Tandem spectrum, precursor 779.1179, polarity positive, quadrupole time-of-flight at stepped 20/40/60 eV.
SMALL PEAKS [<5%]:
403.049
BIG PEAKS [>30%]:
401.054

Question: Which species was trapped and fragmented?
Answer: [2M+Na]+
Question: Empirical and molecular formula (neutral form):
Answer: C18H13F3N2O2S
